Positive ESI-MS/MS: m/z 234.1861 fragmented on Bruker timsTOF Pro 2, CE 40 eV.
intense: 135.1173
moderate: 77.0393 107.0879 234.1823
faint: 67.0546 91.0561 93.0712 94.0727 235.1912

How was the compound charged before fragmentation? [M+H-H2O]+. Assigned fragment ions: 135.1173 C10H15+, 93.0712 C7H9+. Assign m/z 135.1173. C10H15+. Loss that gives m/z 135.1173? C5H9NO. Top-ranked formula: C15H25NO2. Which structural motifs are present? amide; alcohol. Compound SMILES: O=C(CC12CC3CC(CC(C3)C1)C2)NCCCO. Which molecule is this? 2-(adamantan-1-yl)-N-(3-hydroxypropyl)acetamide.
